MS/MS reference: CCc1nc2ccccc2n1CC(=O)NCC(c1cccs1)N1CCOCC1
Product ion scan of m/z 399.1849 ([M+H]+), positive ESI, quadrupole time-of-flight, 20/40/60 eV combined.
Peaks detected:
(97.0110,44) [C5H5S+] (123.0260,103) [C7H7S+] (124.0234,33) [C6H6NS+] (131.0609,25) [C8H7N2+] (132.0681,30) [C8H8N2+] (137.0060,34) [C7H5OS+] (138.0376,49) [C7H8NS+] (147.0921,294) [C9H11N2+] (159.0920,319) [C10H11N2+] (166.0326,21) [C8H8NOS+] (187.0870,138) [C11H11N2O+] (312.1171,999) [C17H18N3OS+] (399.1856,255) [C21H27N4O2S+]
CCS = 198.8
